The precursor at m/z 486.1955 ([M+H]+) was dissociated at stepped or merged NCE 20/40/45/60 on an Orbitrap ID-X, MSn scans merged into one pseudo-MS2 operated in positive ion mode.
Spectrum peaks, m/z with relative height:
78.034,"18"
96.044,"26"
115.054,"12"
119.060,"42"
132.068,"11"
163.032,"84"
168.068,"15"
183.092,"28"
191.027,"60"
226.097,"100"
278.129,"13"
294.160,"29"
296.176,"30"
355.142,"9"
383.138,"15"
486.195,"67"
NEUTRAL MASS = 485.1885
PRECURSOR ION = C27H28N5O2S+
FORMULA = C27H27N5O2S
SMILES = CC(C)CCn1c(SCc2cc(=O)n3ccccc3n2)nc2c(-c3ccccc3)cn(C)c2c1=O
